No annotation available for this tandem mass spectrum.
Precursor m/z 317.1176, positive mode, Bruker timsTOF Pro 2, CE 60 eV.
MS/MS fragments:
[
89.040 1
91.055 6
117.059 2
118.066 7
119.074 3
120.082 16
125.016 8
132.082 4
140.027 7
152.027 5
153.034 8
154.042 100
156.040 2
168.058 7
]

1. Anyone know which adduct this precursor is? [M+H]+
2. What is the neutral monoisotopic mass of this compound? 316.1091
3. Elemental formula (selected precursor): C16H18ClN4O+
4. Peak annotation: 168.058 C9H11ClN+; 154.042 C8H9ClN+; 125.016 C7H6Cl+; 120.082 C8H10N+; 118.066 C8H8N+
5. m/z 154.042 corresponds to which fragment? C8H9ClN+
6. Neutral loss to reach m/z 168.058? C7H7N3O
7. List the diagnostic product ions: 125.016 = chlorobenzyl
8. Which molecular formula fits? C16H17ClN4O
9. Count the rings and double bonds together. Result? 10
10. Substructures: aniline nitrogen; benzene ring; pyrazole; aryl chloride
11. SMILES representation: Cc1ccc(N(C)Cc2cc(-c3cnn(C)c3)no2)cc1Cl
